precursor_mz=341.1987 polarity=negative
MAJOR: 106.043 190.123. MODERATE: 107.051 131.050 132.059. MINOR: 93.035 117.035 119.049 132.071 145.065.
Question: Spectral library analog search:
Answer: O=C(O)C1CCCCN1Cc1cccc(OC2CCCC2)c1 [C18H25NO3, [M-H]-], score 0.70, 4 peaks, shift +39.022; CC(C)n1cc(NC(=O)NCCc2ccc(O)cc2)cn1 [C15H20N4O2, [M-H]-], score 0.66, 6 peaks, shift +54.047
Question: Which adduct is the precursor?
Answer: [M-H]-
Question: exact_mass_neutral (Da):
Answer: 342.2056
Question: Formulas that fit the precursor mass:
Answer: C12H26N10S (-0.8 ppm), C19H26N4O2 (+1.2 ppm), C13H32Cl2N6 (-1.7 ppm), C18H30O6 (+5.1 ppm), C14H32FN2O4P (-7.0 ppm); 33 CHNOPSFCl formulas within 10 ppm
Question: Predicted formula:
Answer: C19H26N4O2
Question: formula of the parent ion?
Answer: C19H25N4O2-
Question: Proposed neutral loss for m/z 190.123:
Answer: C7H9N3O
Question: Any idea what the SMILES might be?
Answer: Cc1nn(C)c(C)c1NC(=O)N1CCCCC1Cc1ccc(O)cc1
Question: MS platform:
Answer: Bruker timsTOF Pro 2
Question: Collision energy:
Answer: 60 eV
Question: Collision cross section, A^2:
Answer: 187.4
